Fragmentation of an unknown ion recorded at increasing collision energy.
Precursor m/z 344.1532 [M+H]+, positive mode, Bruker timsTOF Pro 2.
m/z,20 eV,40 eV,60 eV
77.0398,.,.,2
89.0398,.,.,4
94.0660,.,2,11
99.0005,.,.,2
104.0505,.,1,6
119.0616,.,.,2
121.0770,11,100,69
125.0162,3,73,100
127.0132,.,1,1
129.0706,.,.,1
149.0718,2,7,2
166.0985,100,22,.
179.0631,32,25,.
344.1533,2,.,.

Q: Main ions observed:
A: 179.0631 C11H12Cl+, 125.0162 C7H6Cl+, 94.0660 C6H8N+
Q: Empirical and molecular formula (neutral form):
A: C19H22ClN3O
Q: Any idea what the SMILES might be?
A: O=C(NC1(c2ccc(Cl)cc2)CCCC1)C1CCCc2[nH]cnc21
